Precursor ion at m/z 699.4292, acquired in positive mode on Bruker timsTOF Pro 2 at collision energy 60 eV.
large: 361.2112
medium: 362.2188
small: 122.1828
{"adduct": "[2M+Na]+", "neutral_mass": "338.2206", "formula": "C18H30N2O4"}
